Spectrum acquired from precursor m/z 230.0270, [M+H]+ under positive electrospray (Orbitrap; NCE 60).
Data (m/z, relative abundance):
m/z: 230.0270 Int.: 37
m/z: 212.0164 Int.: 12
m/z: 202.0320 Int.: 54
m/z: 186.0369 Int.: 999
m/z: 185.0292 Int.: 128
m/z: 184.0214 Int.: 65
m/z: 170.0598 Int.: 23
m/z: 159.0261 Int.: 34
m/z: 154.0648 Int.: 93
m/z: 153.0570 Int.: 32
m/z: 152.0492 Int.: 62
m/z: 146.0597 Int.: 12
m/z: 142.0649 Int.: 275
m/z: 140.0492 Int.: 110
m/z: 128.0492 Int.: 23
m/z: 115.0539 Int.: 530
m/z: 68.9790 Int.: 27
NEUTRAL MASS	229.0197
CANDIDATE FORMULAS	C12H7NO2S (-0.1 ppm), C6H6F3NO5 (-0.4 ppm), C10HF2N5 (-1.2 ppm), C7H10F3NS2 (-4.2 ppm), C9H5F2NO4 (+4.6 ppm); 7 CHNOPSFCl formulas within 5 ppm
FORMULA	C12H7NO2S
CLASS	Quinolines and derivatives
SMILES	O=C(O)c1cc2cc3ccccc3nc2s1
